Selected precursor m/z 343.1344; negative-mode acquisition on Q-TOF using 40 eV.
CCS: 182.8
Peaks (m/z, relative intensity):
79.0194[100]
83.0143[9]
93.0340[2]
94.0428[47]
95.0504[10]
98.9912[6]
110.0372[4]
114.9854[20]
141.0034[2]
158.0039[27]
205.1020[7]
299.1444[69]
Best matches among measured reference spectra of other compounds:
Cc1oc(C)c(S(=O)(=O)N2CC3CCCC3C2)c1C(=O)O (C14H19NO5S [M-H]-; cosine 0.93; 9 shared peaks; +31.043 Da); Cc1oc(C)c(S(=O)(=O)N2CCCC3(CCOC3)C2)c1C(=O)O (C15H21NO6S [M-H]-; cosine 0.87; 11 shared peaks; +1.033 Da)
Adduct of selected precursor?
[M-H]-
Which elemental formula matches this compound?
C15H24N2O5S
Precursor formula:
C15H23N2O5S-
From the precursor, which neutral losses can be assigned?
CO2 (carbon dioxide) to 299.1444
Putative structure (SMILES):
Cc1oc(C)c(S(=O)(=O)N(C)CC2CCN(C)CC2)c1C(=O)O
